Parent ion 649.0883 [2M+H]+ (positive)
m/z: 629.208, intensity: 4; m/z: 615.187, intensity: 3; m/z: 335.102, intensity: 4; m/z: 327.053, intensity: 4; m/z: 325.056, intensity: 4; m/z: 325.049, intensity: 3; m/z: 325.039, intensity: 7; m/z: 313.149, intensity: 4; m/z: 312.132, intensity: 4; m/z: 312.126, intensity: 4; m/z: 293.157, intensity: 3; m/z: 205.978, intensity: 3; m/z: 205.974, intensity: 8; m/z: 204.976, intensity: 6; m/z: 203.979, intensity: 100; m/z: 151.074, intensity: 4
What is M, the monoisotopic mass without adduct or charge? 324.0414. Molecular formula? C11H14F2N2O3S2. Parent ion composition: C22H29F4N4O6S4+. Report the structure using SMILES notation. CNS(=O)(=O)c1csc(C(=O)N(CC(F)F)C2CC2)c1. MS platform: Bruker timsTOF Pro 2. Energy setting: 40 eV.
